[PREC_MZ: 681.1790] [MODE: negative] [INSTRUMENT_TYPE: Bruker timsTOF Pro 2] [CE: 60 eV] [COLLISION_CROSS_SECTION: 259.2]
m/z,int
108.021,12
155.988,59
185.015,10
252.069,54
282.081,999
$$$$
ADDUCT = [2M-H]-
FORMULA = C15H19NO6S
SMILES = CN(CC1=CCCOC1)S(=O)(=O)c1ccc(OCC(=O)O)cc1
